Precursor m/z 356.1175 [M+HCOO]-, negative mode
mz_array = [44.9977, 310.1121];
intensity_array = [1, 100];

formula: C15H21NO4S
fragments: 310.1121 C15H20NO4S-
smiles: CS(=O)(=O)C1CCCN(C(=O)Cc2ccc(O)cc2)CC1
instrument: Orbitrap ID-X
collision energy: NCE 15
